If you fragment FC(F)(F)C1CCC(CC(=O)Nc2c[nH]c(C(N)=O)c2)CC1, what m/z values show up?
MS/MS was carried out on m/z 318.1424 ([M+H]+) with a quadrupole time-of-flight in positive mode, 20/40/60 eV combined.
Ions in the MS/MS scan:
large (above 30% of base peak): [83.0606 [C4H7N2+] / 109.0403 / 145.0828 [C8H11F2+] / 275.1368 [C13H18F3N2O+] / 301.1158 [C14H16F3N2O2+] / 318.1426 [C14H19F3N3O2+]]
medium (5-30%): [81.0450 [C4H5N2+] / 97.0451 [C6H6F+] / 103.0357 [C5H5F2+] / 105.0701 [C8H9+] / 123.0607 [C8H8F+] / 125.0763 [C8H10F+] / 126.0665 [C5H8N3O+] / 165.0890 [C8H12F3+]]
small (below 5%): [79.0542 [C6H7+] / 84.0447 [C4H6NO+]]
CCS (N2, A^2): 176.9
